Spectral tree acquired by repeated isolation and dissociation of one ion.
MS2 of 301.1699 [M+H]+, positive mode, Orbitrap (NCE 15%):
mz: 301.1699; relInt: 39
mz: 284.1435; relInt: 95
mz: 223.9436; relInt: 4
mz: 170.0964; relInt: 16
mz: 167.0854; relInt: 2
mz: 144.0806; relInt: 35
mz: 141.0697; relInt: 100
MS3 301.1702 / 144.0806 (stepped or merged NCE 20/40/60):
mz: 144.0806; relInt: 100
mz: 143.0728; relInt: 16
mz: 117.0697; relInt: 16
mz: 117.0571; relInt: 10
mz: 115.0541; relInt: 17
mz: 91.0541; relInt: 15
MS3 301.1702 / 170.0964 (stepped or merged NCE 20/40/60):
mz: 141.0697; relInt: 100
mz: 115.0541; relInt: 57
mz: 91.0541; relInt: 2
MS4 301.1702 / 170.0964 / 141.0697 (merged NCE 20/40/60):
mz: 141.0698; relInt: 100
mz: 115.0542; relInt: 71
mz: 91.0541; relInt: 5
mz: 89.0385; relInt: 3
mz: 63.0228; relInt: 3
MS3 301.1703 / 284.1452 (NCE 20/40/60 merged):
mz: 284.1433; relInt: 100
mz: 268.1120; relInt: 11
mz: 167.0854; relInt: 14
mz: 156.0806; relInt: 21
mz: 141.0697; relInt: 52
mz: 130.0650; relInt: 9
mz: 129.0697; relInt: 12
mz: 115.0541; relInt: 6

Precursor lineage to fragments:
C21H21N2+, minus C11H11N gives C10H10N+
C21H21N2+, minus C9H9N gives C12H12N+, minus CH3N gives C11H9+
C21H21N2+, minus H3N gives C21H18N+
{"formula": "C21H20N2", "smiles": "c1ccc2c(CNCCc3c[nH]c4ccccc34)cccc2c1"}
